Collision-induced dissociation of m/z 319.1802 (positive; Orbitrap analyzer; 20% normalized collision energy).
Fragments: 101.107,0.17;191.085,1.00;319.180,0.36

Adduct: [M+H]+
Formula: C21H22N2O
Smiles: CN1CCN(C(=O)C2c3ccccc3C=Cc3ccccc32)CC1
Name: 1-(5H-dibenzo[a,d]cyclohepten-5-ylcarbonyl)-4-methylpiperazine
